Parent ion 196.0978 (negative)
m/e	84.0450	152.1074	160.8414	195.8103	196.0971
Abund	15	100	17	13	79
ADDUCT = [M-H]-
CANDIDATE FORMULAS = C8H17F2NS (+0.5 ppm), C10H15NO3 (-0.6 ppm), C5H16ClN5O (+3.7 ppm)
FORMULA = C10H15NO3
PRECURSOR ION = C10H14NO3-
GROUPS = carboxylic acid; amide; piperidine
SMILES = C1CC(C(=O)O)CN(C(=O)C2CC2)C1
INSTRUMENT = Orbitrap ID-X
COLLISION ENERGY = NCE 20
